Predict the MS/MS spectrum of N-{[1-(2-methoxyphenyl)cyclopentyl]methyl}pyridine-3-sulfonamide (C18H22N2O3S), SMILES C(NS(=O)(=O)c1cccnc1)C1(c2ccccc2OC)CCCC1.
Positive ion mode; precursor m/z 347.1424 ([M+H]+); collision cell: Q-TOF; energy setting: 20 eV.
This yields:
big peaks [30-100%]: 121.065 [C8H9O+] / 347.143 [C18H23N2O3S+]
mid-size peaks [5-30%]: 159.023 / 171.023 / 189.128 [C13H17O+] / 204.139 [C13H18NO+] / 239.085 [C11H15N2O2S+]
small peaks [0-5%]: 81.070 [C6H9+] / 91.055 [C7H7+]
Ion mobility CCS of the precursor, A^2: 177.2
